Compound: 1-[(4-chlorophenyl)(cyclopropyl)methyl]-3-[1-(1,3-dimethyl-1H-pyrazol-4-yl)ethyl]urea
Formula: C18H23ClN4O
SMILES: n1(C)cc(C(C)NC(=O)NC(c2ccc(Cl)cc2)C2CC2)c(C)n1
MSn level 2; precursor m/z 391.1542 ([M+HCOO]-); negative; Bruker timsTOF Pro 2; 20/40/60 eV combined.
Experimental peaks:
391.1534/39.9 345.1489/100.0 206.0377/5.8 180.0590/36.1 164.0835/7.6 145.0505/7.1 111.0018/15.3 68.0244/3.0
Collision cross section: 199.3
